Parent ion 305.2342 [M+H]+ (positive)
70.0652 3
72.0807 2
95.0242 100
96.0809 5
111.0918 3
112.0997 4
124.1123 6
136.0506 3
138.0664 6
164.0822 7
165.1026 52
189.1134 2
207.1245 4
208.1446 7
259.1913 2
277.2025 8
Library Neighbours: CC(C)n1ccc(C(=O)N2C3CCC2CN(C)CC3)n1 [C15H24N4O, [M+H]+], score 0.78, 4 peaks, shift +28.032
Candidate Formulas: C14H29FN4O2 (-1.7 ppm), C17H28N4O (+2.0 ppm), C15H33N2O2P (-3.4 ppm), C16H32O5 (+6.4 ppm), C10H25FN10 (+7.1 ppm); 8 CHNOPSFCl formulas within 10 ppm
Formula: C17H28N4O
Fragments: 277.2025 C15H25N4O+, 208.1446 C11H18N3O+, 165.1026 C9H13N2O+, 164.0822 C8H10N3O+, 138.0664 C6H8N3O+, 124.1123 C8H14N+, 96.0809 C6H10N+, 95.0242 C4H3N2O+
Neutral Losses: C2H4 (ethylene) to 277.2025
Rdbe: 6
Groups: amide; tertiary amine; pyrrolidine; pyrazole
Smiles: CCC(CC)n1ccc(C(=O)N2CCC(N3CCCC3)C2)n1
Instrument: Bruker timsTOF Pro 2
Collision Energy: 40 eV
Ccs: 177.7
